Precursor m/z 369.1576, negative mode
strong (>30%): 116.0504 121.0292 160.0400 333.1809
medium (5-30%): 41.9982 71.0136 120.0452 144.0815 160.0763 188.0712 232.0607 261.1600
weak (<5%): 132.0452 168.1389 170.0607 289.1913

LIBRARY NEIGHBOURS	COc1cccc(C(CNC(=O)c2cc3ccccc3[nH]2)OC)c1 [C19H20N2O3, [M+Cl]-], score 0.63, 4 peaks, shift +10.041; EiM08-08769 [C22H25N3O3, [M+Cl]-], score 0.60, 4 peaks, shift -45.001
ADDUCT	[M+Cl]-
FORMULA	C18H26N2O4
FRAGMENTS	333.1809 C18H25N2O4-, 261.1600 C15H21N2O2-, 232.0607 C12H10NO4-, 160.0400 C9H6NO2-, 116.0504 C8H6N-
NEUTRAL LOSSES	ClH (hydrogen chloride) to 333.1809
SMILES	c1cccc(C(=O)NC(CCC(=O)O)C(=O)N(CCC)CCC)c1
NAME	proglumide
INSTRUMENT	Orbitrap ID-X, MSn scans merged into one pseudo-MS2
COLLISION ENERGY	merged NCE 15/20/40/60
